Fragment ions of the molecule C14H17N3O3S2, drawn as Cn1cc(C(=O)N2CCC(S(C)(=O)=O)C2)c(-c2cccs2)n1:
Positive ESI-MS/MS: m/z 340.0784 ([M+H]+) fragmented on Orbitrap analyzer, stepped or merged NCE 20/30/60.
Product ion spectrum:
**s, >30%** 191.0274 [C9H7N2OS+]
**m, 5-30%** 122.0059	150.0009
**w, <5%** 42.0339 [C2H4N+]	163.0327 [C8H7N2S+]	340.0785 [C14H18N3O3S2+]
